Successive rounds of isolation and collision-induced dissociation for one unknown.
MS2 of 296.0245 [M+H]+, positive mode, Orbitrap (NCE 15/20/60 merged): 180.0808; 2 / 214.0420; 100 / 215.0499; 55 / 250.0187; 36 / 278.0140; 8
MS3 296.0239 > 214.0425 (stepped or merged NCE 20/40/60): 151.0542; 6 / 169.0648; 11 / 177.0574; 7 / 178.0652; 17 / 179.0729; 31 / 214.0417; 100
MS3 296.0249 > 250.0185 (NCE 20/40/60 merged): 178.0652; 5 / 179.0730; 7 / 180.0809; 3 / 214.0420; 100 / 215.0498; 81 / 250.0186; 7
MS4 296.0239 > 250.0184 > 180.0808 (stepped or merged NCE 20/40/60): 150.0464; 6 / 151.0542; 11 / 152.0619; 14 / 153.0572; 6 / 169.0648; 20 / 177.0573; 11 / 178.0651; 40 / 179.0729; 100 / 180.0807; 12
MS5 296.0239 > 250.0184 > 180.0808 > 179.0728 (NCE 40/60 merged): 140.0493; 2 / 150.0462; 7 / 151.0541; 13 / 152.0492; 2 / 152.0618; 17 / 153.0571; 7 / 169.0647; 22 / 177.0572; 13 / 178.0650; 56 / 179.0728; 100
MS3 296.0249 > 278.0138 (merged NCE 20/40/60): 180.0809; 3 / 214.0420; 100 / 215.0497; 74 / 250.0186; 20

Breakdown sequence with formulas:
C14H12Cl2NO2+ -(CH3ClO2)-> C13H9ClN+
C14H12Cl2NO2+ -(CH2O2)-> C13H10Cl2N+ -(Cl2)-> C13H10N+ -(H)-> C13H9N+
C14H12Cl2NO2+ -(H2O)-> C14H10Cl2NO+
FORMULA: C14H11Cl2NO2
NAME: diclofenac
SMILES: C(C(=O)O)c1ccccc1Nc1c(Cl)cccc1Cl
